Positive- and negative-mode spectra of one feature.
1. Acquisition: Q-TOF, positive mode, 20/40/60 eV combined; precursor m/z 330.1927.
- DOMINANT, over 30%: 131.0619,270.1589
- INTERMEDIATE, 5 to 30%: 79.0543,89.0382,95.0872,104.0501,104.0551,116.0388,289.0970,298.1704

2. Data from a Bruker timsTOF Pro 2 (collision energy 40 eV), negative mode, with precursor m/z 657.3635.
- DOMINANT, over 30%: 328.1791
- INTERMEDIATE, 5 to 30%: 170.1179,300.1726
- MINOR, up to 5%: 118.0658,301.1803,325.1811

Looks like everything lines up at 329.1854 from 330.1927 as [M+H]+; 329.1854 from 657.3635 as [2M-H]- neutral.
What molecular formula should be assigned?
C17H23N5O2
Fragment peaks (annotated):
from the [2M-H]- precursor, 328.1791 C17H22N5O2-, 170.1179 C9H16NO2-
Name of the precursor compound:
2-(4-methoxycyclohexyl)-N-{[4-(1H-1,2,3,4-tetrazol-5-yl)phenyl]methyl}acetamide
Compound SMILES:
COC1CCC(CC(=O)NCc2ccc(-c3nnn[nH]3)cc2)CC1
